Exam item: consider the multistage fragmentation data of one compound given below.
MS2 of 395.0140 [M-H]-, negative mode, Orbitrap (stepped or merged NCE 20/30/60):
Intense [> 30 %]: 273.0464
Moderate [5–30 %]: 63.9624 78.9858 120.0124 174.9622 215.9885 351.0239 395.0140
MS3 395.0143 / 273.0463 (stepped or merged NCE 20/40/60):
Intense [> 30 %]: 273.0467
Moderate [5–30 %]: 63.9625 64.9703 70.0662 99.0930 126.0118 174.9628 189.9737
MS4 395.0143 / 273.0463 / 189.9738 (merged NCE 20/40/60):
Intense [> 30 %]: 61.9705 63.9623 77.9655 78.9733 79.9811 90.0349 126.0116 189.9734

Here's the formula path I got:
C13H16ClN2O6S2-, minus C2H2O4S gives C11H14ClN2O2S-, minus C5H9N gives C6H5ClNO2S-
So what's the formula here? C13H17ClN2O6S2
Tentative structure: CS(=O)(=O)N1CCCN(S(=O)(=O)c2cc(Cl)cc(C(=O)O)c2)CC1
